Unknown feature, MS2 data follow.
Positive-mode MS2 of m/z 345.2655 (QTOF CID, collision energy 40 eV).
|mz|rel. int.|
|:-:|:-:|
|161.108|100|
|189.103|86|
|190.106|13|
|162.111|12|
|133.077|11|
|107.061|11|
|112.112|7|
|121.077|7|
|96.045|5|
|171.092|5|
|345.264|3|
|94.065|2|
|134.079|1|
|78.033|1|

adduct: [M+H]+
formula: C20H32N4O
smiles: CN(C)CCC1CCN(C(=O)C2CCCN(c3ccccn3)C2)CC1
